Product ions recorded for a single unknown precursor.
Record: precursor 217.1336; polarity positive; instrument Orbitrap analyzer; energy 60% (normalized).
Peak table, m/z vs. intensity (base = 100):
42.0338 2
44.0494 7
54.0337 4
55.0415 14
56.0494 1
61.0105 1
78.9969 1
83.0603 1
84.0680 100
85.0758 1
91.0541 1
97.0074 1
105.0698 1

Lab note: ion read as [M+H]+, so M = 217.1336 - 1.0073 = 216.1263 Da.
Single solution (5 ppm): C13H16N2O, +0.3 ppm, RDBE 7.
Explained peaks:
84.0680 C4H8N2+, loss of C9H9O
55.0415 C3H5N+, loss of C10H12NO
54.0337 C3H4N+, loss of C10H13NO
44.0494 C2H6N+, loss of C11H11NO
Q: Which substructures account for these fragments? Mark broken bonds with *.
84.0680 *CC1=NCCN1
These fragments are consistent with cirazoline, C13H16N2O (c1ccc(C2CC2)c(OCC2=NCCN2)c1).
Structural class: Phenol ethers
